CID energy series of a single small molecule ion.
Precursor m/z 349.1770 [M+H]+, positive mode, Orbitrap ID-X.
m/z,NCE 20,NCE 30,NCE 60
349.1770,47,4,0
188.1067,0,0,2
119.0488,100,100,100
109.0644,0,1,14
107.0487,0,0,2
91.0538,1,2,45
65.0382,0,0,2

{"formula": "C19H20N6O", "smiles": "Cc1ccccc1C(=O)N1CCN(c2cc(-n3cccn3)ncn2)CC1"}
